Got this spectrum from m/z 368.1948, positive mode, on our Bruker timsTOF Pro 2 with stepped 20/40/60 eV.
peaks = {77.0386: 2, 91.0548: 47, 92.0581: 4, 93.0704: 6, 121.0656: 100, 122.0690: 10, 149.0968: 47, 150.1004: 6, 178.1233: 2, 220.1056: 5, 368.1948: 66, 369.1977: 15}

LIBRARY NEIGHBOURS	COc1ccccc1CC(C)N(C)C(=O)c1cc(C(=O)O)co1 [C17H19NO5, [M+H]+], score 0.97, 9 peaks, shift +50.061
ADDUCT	[M+H]+
NEUTRAL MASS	367.1871
FORMULA	C19H24F3N3O
RDBE	8
GROUPS	methoxy, secondary amine, benzene ring, imidazole, trifluoromethyl
SMILES	COc1ccccc1CC(C)NCC1CCc2nc(C(F)(F)F)cn2C1
